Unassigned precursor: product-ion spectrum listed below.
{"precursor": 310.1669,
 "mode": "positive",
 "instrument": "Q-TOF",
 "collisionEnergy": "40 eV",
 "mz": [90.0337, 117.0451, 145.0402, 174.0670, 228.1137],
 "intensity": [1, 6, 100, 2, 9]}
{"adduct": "[M+H]+", "fragments": "228.1137 C13H14N3O+, 145.0402 C8H5N2O+, 117.0451 C7H5N2+", "formula": "C17H19N5O", "rdbe": "11", "groups": "amide, pyridine, piperidine, imidazole", "smiles": "Cc1nccn1C1CCCN(C(=O)c2cn3ccccc3n2)C1"}
